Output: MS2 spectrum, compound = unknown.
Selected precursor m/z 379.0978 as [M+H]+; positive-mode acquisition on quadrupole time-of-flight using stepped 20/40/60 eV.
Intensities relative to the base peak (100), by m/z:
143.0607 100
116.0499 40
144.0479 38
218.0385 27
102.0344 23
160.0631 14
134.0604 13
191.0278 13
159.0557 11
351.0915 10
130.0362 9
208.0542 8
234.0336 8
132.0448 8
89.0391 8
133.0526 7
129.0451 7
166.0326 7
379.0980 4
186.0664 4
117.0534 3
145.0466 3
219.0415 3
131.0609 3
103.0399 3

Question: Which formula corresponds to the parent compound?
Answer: C18H14N6O2S
Question: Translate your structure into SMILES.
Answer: COc1cccc(-c2nsc(NC(=O)c3ccccc3-n3ccnn3)n2)c1
Question: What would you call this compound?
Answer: N-[3-(3-methoxyphenyl)-1,2,4-thiadiazol-5-yl]-2-(1H-1,2,3-triazol-1-yl)benzamide
